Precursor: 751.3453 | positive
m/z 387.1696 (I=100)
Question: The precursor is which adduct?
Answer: [2M+Na]+
Question: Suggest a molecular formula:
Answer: C22H24N2O3
Question: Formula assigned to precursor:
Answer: C44H48N4NaO6+
Question: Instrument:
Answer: Bruker timsTOF Pro 2
Question: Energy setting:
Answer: 20/40/60 eV combined
Question: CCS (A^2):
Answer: 271.3
